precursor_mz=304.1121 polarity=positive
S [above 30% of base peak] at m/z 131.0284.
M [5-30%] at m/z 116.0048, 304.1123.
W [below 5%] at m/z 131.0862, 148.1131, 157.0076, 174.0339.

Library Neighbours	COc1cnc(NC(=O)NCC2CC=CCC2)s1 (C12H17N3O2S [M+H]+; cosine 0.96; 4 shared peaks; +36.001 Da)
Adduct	[M+H]+
Formula	C15H17N3O2S
Smiles	c12ccccc1CCC(NC(=O)Nc1ncc(OC)s1)C2
Instrument	Bruker timsTOF Pro 2
Collision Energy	20 eV
Ccs	172.2
